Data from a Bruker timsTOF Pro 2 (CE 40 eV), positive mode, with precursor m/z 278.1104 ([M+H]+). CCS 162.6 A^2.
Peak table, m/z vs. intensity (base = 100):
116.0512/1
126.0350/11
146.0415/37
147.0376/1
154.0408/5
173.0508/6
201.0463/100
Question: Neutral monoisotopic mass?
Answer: 277.1027
Question: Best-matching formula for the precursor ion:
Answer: C14H14F2N3O+
Question: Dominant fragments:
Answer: 201.0463 C11H6FN2O+; 173.0508 C10H6FN2+
Question: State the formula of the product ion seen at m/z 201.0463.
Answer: C11H6FN2O+
Question: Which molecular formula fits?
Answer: C14H13F2N3O
Question: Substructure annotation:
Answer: amide; benzene ring; pyrimidine; aryl fluoride
Question: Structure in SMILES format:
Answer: c1ncc(-c2ccc(C(=O)NCC(C)F)c(F)c2)cn1
